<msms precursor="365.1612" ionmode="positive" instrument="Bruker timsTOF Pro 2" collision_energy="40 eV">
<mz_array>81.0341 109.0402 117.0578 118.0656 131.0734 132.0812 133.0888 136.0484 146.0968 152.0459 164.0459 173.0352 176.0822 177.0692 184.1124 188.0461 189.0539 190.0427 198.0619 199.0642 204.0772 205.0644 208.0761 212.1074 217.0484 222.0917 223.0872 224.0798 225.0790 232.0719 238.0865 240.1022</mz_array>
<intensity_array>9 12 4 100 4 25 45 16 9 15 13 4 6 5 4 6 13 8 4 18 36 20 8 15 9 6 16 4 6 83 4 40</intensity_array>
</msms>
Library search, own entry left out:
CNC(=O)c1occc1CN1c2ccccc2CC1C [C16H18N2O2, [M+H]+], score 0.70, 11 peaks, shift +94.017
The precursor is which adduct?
[M+H]+
Formulas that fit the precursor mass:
C12H22ClFN8O2 (+0.3 ppm), C20H20N4O3 (+1.1 ppm), C12H27ClF2N4O2S (+7.7 ppm), C18H19F3N4O (+7.8 ppm); 83 CHNOPSFCl formulas within 10 ppm
State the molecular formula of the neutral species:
C20H20N4O3
What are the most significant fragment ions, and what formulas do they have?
240.1022 C15H14NO2+; 232.0719 C11H10N3O3+; 204.0772 C10H10N3O2+; 133.0888 C9H11N+; 118.0656 C8H8N+
Structure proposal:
COc1cnc(NC(=O)c2occc2CN2c3ccccc3CC2C)cn1
